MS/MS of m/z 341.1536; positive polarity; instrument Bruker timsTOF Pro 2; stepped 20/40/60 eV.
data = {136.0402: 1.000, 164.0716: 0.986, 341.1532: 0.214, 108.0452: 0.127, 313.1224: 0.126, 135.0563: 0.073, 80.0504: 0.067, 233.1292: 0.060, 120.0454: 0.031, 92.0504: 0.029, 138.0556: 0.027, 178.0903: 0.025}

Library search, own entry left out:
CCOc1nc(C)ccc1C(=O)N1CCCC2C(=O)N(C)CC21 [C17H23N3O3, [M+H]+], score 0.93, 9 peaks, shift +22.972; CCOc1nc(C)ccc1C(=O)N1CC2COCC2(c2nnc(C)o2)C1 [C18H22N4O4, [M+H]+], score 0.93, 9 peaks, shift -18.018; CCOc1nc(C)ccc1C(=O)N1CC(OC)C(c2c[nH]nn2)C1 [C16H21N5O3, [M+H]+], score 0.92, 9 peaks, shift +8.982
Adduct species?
[M+H]+
Formula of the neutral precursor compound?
C16H24N2O4S
What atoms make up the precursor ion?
C16H25N2O4S+
Q: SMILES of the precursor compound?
CCOc1nc(C)ccc1C(=O)NC1CCCCC1S(C)(=O)=O
